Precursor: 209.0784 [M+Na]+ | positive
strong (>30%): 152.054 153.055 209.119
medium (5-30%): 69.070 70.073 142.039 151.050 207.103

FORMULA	C9H14O4
PRECURSOR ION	C9H14NaO4+
INSTRUMENT	Orbitrap ID-X
COLLISION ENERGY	NCE 45
